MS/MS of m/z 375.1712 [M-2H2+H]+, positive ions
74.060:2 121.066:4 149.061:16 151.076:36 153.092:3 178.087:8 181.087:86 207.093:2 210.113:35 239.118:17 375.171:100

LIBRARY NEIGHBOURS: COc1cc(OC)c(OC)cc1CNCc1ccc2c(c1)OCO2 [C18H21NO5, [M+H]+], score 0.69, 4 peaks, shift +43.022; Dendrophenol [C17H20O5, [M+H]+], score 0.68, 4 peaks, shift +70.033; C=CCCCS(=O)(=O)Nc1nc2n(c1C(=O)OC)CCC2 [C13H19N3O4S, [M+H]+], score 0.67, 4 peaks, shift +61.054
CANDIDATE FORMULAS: C11H29F2N6O4P (-1.0 ppm), C23H26N2O3 (+2.3 ppm), C17H27N6O2P (+5.1 ppm), C16H31FN4OS2 (+7.6 ppm), C20H36Cl2S (+9.9 ppm); 62 CHNOPSFCl formulas within 10 ppm
FORMULA: C23H26N2O3
SMILES: COCOc1ccc(OC)cc1CN1CC=C(c2c[nH]c3ccccc23)CC1
INSTRUMENT: Bruker timsTOF Pro 2
COLLISION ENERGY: 20 eV
CCS: 195.5
